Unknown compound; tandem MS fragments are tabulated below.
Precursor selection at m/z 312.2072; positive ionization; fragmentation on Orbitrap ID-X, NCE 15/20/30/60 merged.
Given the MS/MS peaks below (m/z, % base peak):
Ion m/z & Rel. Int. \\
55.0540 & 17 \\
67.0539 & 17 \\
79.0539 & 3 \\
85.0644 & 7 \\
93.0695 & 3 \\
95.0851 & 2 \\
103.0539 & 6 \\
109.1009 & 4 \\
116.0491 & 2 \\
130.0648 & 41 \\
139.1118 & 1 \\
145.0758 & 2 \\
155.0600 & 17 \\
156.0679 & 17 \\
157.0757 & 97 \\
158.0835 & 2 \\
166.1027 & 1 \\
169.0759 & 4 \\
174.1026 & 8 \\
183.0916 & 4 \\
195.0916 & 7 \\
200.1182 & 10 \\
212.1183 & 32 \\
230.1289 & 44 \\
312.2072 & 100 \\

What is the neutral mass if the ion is [M+H]+? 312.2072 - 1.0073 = 311.1999 Da.
5 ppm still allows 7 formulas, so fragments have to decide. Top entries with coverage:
C19H25N3O +0.5 ppm, 100%
C9H23F2N9O +1.8 ppm, 75%
C11H29N5O3S +2.6 ppm, 20%
C16H26FN3O2 -3.2 ppm, 30%
C17H30NO2P -4.8 ppm, 30%
Best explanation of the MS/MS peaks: C19H25N3O (+0.5 ppm, RDBE 9).
Working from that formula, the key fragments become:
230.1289 C13H16N3O+, loss of C6H10
212.1183 C13H14N3+, loss of C6H12O
157.0757 C10H9N2+, loss of C9H17NO
130.0648 C9H8N+, loss of C10H18N2O
67.0539 C5H7+, loss of C14H19N3O
Matched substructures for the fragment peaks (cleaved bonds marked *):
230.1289 *OCCC(*)NCc1ccccc1-n1ccnc1
157.0757 *Cc1ccccc1-n1ccnc1
67.0539 *C1(*)CCCC1
These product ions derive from c1ccc(-n2ccnc2)c(CNC2CCOC3(CCCC3)C2)c1, molecular formula C19H25N3O.
